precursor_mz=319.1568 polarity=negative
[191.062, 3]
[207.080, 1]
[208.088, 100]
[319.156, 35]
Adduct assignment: [M-H]-
Molecular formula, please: C19H20N4O
Main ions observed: 208.088 C13H10N3-
Annotation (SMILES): O=C(CC1CCCN1)Nc1ccccc1-c1nc2ccccc2[nH]1
Title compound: N-[2-(1H-1,3-benzodiazol-2-yl)phenyl]-2-(pyrrolidin-2-yl)acetamide
Instrument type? Bruker timsTOF Pro 2
Which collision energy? 20/40/60 eV combined
Collision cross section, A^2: 178.5
